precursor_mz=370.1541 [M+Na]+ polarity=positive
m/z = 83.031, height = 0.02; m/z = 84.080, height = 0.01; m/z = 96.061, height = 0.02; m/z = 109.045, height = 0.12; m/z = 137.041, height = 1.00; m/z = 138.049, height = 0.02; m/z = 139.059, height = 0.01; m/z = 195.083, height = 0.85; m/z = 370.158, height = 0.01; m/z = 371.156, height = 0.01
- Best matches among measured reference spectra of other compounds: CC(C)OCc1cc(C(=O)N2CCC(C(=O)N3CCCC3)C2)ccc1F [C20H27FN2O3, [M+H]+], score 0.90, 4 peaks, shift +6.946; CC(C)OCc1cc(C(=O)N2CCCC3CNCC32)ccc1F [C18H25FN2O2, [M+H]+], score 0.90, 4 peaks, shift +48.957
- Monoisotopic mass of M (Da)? 347.1645
- Empirical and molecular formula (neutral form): C18H22FN3O3
- Assign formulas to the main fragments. 195.083 C11H12FO2+; 137.041 C8H6FO+; 109.045 C7H6F+
- Groups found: amide, benzene ring, pyrrolidine, aryl fluoride
- Resolved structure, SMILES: Cc1nc(C2CCCN2C(=O)c2ccc(F)c(COC(C)C)c2)no1
- Which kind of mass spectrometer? Bruker timsTOF Pro 2
- Which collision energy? 40 eV
- Collision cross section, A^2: 196.4
